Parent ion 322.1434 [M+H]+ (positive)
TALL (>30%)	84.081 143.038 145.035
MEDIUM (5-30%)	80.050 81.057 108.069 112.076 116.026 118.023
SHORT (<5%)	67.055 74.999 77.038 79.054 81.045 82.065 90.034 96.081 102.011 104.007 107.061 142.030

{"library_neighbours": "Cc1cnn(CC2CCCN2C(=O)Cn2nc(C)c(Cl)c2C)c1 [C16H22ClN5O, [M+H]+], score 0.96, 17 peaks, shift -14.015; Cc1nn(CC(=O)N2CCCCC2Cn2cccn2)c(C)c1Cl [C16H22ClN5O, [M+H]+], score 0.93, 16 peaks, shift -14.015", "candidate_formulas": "C20H19NO3 (-1.2 ppm), C15H20ClN5O (+1.5 ppm), C15H22F3NOS (-4.0 ppm), C13H24FN3OS2 (+5.1 ppm); 40 CHNOPSFCl formulas within 10 ppm", "formula": "C15H20ClN5O", "rdbe": "8", "groups": "amide; pyrrolidine; pyrazole; aryl chloride", "smiles": "Cc1nn(CC(=O)N2CCCC2Cn2cccn2)c(C)c1Cl", "instrument": "Bruker timsTOF Pro 2", "collision_energy": "60 eV", "ccs": "167.9"}
